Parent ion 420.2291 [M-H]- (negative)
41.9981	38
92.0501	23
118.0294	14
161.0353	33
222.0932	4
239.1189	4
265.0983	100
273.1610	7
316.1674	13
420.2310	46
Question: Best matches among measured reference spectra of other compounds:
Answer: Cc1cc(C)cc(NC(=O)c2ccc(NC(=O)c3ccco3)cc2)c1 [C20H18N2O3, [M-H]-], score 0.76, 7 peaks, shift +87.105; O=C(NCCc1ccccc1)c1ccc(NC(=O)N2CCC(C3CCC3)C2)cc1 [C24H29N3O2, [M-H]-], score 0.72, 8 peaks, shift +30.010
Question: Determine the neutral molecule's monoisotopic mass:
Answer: 421.2365
Question: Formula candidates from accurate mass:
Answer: C25H31N3O3 (-0.4 ppm), C18H31N9OS (-2.0 ppm), C22H38ClF2NS (-4.2 ppm); 34 CHNOPSFCl formulas within 5 ppm
Question: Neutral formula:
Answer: C25H31N3O3
Question: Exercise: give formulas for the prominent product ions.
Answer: 265.0983 C16H13N2O2-; 161.0353 C8H5N2O2-; 118.0294 C7H4NO-; 92.0501 C6H6N-; 41.9981 CNO-
Question: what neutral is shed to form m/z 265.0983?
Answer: C9H17NO
Question: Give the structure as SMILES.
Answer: O=C(NCCc1ccccc1)c1ccc(NC(=O)N2CCC(C3CCOCC3)C2)cc1
Question: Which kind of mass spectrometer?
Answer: Orbitrap ID-X
Question: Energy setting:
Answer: NCE 45%
